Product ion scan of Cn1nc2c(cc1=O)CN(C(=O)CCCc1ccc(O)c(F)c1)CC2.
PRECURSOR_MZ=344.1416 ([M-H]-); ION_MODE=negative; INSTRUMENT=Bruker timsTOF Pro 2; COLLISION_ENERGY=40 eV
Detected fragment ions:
# Intense (above 30% of base peak)
164.0834
# Moderate (5-30%)
105.0345, 111.0246, 111.0565, 124.0331, 125.0401, 135.0558, 137.0414, 137.0721, 150.0496, 151.0552, 179.0518
# Faint (below 5%)
77.0395, 131.0497, 135.0606, 163.0737, 163.0873, 206.0932, 344.1409
CCS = 184.6
